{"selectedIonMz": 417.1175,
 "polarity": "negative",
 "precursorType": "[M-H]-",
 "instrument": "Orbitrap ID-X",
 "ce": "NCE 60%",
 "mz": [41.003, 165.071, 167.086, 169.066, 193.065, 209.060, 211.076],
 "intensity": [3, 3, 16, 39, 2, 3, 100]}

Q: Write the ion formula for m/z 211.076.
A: C14H11O2-
Q: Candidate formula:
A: C21H22O9
Q: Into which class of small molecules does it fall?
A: Phenylpropanoids and polyketides / Stilbenes
Q: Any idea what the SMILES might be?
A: O=C(OC1OC(CO)C(O)C(O)C1O)c1c(O)cc(O)cc1C=Cc1ccccc1
